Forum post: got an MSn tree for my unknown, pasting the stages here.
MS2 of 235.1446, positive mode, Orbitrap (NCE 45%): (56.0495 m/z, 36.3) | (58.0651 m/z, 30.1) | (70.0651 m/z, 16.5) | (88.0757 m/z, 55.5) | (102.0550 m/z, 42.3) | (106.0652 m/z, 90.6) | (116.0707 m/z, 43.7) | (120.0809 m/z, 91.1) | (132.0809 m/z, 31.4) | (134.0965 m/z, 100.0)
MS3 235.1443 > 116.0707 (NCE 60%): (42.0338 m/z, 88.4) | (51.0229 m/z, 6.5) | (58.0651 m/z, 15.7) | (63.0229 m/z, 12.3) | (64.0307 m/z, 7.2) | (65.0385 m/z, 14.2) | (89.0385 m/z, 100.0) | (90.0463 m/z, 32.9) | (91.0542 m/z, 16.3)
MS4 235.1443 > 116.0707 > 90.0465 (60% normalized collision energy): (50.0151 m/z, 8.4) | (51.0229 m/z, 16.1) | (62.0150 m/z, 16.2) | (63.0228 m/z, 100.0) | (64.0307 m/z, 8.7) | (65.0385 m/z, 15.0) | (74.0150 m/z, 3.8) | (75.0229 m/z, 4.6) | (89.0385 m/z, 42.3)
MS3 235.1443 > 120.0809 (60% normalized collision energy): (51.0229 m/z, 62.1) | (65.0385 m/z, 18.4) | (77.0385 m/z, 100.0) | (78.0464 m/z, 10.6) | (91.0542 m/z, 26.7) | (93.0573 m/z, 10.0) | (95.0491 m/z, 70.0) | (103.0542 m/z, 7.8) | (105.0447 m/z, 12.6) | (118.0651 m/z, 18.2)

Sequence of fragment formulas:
C13H19N2O2+ -(C8H9N)-> C5H10NO2+
C13H19N2O2+ -(C5H9NO2)-> C8H10N+
1. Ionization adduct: [M+H]+
2. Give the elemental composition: C13H18N2O2
3. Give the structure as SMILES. O=C(O)CN1CCCN(c2ccccc2)CC1
